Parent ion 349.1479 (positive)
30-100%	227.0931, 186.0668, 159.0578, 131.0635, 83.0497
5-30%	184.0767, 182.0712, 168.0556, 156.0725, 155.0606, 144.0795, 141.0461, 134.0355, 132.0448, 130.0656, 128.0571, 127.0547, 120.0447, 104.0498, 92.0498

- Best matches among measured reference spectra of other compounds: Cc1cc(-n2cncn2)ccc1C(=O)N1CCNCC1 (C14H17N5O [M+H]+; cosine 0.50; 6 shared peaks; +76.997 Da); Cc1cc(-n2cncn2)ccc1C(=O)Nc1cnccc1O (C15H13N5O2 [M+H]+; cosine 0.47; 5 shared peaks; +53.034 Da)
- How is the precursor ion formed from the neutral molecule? [M+H]+
- What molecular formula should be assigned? C17H18F2N4O2
- Label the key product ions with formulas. 227.0931 C12H11N4O+; 132.0448 C8H6NO+; 83.0497 C5H7O+
- Degrees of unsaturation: 10
- Functional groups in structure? amide; benzene ring; pyrazole
- Translate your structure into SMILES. Cc1[nH]nc(C(F)F)c1NC(=O)c1cccc(NC(=O)C2CC2C)c1
- Instrument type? Bruker timsTOF Pro 2
- Energy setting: 60 eV
- CCS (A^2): 188.1
